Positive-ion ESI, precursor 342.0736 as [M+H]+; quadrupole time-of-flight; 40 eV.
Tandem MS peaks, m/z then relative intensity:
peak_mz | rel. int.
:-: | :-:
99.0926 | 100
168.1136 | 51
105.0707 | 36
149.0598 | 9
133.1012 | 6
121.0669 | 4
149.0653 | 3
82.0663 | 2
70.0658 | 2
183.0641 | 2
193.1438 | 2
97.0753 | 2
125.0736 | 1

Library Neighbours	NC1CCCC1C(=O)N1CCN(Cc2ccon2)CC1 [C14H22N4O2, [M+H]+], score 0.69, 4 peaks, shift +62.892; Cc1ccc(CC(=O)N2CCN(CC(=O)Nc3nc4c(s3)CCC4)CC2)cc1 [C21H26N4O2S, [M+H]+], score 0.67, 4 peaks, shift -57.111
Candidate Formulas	C12H18F2NO4PS (+0.3 ppm), C11H20ClF4NS2 (+0.4 ppm), C11H14F3N3O4S (+1.8 ppm); 95 CHNOPSFCl formulas within 10 ppm
Formula	C11H14F3N3O4S
Smiles	c1(C(F)(F)F)nn(C)cc1S(=O)(=O)NC1CCC(C(=O)O)C1
Name	rac-(1R,3S)-3-[1-methyl-3-(trifluoromethyl)-1H-pyrazole-4-sulfonamido]cyclopentane-1-carboxylic acid
